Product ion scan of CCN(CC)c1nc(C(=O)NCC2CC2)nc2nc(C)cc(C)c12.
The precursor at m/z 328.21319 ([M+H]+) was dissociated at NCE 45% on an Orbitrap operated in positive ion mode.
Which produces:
# Minor, 0-5%
97.07594,134.09653,187.12277
# Intermediate, 5-30%
55.05417 [C4H7+],159.09172,160.08696 [C9H10N3+],176.08206,203.09273 [C10H11N4O+],231.16063 [C13H19N4+],247.15552,256.15573 [C14H18N5+],310.20291 [C18H24N5+]
# Dominant, 30-100%
158.07118 [C9H8N3+],229.14491 [C13H17N4+],274.16653 [C14H20N5O+],328.21329 [C18H26N5O+]
